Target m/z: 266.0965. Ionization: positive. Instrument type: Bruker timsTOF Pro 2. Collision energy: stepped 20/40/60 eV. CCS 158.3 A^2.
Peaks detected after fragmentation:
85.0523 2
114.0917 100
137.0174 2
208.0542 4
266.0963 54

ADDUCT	[M+H]+
NEUTRAL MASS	265.0885
FORMULA	C12H15N3O2S
PRECURSOR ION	C12H16N3O2S+
FRAGMENTS	208.0542 C9H10N3OS+, 114.0917 C6H12NO+
GROUPS	amide; tertiary amine; nitrile; morpholine; thiophene
SMILES	CC1COCCN1CC(=O)Nc1sccc1C#N
